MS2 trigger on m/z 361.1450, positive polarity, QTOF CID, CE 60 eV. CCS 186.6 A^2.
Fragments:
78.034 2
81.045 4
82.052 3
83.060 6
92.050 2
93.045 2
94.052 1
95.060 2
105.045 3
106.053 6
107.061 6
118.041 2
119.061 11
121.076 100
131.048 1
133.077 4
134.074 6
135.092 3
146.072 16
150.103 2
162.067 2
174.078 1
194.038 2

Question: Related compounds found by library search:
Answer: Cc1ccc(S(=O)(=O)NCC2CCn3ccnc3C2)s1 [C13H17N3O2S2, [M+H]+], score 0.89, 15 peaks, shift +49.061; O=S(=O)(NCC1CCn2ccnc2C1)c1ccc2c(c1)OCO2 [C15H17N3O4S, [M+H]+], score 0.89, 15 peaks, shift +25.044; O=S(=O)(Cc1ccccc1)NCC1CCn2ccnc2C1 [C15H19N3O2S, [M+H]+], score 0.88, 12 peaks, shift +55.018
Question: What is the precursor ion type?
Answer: [M+H]+
Question: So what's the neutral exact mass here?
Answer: 360.1368
Question: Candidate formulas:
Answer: C14H29ClO6S (+1.1 ppm), C15H24F4O3S (-1.4 ppm), C16H20N6O2S (+2.4 ppm), C21H17FN4O (-2.5 ppm), C18H18F2N4O2 (-5.7 ppm); 90 CHNOPSFCl formulas within 10 ppm
Question: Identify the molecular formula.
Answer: C16H20N6O2S
Question: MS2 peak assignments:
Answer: 146.072 C8H8N3+, 121.076 C7H9N2+, 119.061 C7H7N2+
Question: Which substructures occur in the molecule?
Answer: sulfonamide; pyridine; imidazole; pyrazole
Question: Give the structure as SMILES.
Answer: Cc1nn(C)c2ncc(S(=O)(=O)NCC3CCn4ccnc4C3)cc12
